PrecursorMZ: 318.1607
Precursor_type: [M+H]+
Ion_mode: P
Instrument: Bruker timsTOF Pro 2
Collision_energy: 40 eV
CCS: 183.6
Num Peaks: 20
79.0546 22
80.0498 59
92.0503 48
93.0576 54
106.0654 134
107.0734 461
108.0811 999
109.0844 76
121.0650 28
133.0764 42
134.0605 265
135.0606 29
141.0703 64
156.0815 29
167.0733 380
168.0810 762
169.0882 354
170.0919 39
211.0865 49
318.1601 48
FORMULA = C20H19N3O
FRAGMENTS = 168.0810 C12H10N+; 108.0811 C7H10N+; 107.0734 C7H9N+
GROUPS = amide, benzene ring, pyridine
SMILES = Cc1cnccc1CC(=O)NC(c1ccccc1)c1ccncc1
